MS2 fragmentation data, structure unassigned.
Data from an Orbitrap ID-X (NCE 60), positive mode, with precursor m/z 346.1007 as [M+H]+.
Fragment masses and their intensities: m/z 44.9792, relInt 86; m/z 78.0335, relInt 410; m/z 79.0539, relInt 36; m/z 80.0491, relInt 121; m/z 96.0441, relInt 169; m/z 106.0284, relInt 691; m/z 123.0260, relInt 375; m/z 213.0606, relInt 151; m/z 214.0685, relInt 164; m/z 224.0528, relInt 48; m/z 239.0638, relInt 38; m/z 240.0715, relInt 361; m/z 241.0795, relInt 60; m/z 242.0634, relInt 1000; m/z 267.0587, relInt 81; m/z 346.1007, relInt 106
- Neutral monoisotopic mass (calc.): 345.0936
- Molecular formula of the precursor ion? C20H16N3OS+
- Assigned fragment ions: 267.0587 C15H11N2OS+, 241.0795 C14H13N2S+, 240.0715 C14H12N2S+, 239.0638 C14H11N2S+, 224.0528 C14H10NS+, 106.0284 C6H4NO+, 80.0491 C5H6N+, 78.0335 C5H4N+
- Calculated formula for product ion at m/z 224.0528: C14H10NS+
- Determine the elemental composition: C20H15N3OS
- Which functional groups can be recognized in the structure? amide, benzene ring, pyridine, thiazole
- Best-matching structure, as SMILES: Cc1ccc2nc(-c3ccc(NC(=O)c4cccnc4)cc3)sc2c1
